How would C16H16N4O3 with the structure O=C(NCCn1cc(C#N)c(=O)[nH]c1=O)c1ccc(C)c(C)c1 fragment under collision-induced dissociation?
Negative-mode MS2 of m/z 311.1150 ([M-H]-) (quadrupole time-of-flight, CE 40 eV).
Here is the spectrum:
[
#1 [176.071:10]
#2 [136.015:100] C5H2N3O2-
#3 [105.070:3] C8H9-
#4 [92.026:4] C4H2N3-
#5 [91.029:2] C5H3N2-
#6 [66.000:11]
#7 [65.015:7] C3HN2-
]
